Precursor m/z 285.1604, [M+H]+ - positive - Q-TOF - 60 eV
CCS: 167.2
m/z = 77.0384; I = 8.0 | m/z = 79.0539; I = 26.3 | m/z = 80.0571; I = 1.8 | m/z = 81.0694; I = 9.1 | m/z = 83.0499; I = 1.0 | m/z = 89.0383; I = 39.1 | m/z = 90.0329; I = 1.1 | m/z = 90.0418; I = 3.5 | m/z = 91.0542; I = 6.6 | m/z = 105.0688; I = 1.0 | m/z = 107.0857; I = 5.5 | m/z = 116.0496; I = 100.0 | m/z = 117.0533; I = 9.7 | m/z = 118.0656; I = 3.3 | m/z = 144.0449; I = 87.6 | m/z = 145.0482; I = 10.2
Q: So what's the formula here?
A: C17H20N2O2
Q: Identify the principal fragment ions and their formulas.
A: 144.0449 C9H6NO+, 116.0496 C8H6N+, 89.0383 C7H5+
Q: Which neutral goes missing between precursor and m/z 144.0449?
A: C8H15NO
Q: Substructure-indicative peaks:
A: 77.0384 = phenyl
Q: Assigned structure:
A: [nH]1cc(C(=O)NC2C3CCC(C3)C2CO)c2ccccc12
Q: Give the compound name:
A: N-[3-(hydroxymethyl)bicyclo[2.2.1]heptan-2-yl]-1H-indole-3-carboxamide
